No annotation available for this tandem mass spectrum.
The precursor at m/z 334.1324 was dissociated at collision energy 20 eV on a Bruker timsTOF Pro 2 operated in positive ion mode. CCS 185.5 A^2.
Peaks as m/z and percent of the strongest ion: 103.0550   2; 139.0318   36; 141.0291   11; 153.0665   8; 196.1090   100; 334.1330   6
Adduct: [M+H]+
Precursor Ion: C17H21ClN3O2+
Fragments: 196.1090 C9H14N3O2+; 153.0665 C7H9N2O2+; 139.0318 C8H8Cl+
Formula: C17H20ClN3O2
Groups: amide, tertiary amine, benzene ring, piperazine, aryl chloride
Smiles: Cc1cc(C(=O)N2CCN(C(C)c3cccc(Cl)c3)CC2)on1
